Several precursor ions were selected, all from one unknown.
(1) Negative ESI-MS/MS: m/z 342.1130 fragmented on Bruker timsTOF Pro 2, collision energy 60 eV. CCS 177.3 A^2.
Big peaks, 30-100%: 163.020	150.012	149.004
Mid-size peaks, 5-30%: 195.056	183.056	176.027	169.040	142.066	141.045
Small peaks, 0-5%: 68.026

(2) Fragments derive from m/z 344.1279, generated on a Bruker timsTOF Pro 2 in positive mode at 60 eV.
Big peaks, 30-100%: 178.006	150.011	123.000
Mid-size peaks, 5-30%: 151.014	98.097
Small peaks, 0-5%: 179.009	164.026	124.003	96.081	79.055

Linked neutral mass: 343.1203 from 342.1130 as [M-H]-, 343.1206 from 344.1279 as [M+H]+
- Neutral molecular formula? C17H18ClN5O
- Main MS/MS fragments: from the [M+H]+ precursor, 178.006 C9H5ClNO+; 150.011 C8H5ClN+; 98.097 C6H12N+
- Name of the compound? 3-chloro-2-{3-[(1H-1,2,3-triazol-1-yl)methyl]piperidine-1-carbonyl}-1H-indole
- Which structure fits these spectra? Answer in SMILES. O=C(c1[nH]c2ccccc2c1Cl)N1CCCC(Cn2ccnn2)C1
